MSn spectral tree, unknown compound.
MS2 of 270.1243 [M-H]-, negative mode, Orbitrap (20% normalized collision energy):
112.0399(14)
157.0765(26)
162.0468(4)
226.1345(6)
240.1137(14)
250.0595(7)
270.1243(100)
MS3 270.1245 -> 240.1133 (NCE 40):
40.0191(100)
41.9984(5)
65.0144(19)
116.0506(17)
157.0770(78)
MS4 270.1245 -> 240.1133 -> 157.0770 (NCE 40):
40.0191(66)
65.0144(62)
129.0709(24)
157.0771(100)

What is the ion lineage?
C15H16N3O2- -(CH2O)-> C14H14N3O- -(C4H5NO)-> C10H9N2-
FORMULA	C15H17N3O2
SMILES	Cc1ccc(-c2cc(C(=O)NC3(CO)CC3)[nH]n2)cc1
